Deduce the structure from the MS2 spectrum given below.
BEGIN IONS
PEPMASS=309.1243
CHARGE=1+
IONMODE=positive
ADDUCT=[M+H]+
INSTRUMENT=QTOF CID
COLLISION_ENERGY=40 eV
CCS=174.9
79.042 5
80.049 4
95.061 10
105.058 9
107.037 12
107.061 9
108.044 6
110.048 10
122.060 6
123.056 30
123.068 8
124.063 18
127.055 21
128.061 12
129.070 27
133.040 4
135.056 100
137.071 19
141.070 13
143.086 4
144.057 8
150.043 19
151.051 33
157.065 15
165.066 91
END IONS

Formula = C18H16N2O3
Smiles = COc1ncccc1NC(=O)COc1ccc2ccccc2c1
